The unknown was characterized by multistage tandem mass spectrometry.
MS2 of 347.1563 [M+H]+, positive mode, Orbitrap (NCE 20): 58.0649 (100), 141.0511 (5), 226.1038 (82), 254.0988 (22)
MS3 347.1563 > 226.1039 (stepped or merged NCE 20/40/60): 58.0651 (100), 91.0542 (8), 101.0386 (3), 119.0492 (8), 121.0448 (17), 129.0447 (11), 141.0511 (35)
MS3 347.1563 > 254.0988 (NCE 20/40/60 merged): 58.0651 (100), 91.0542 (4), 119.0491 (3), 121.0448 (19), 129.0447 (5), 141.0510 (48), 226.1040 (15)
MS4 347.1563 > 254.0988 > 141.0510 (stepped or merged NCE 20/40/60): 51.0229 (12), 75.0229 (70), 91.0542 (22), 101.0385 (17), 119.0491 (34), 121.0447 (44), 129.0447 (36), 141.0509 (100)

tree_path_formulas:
C19H21F2N2O2+ -(C7H7NO)-> C12H14F2NO+
C19H21F2N2O2+ -(C6H7N)-> C13H14F2NO2+ -(C5H7NO2)-> C8H7F2+
{"formula": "C19H20F2N2O2", "smiles": "CC(C(=O)NC(C)(C)C(=O)Nc1ccccc1)c1c(F)cccc1F"}
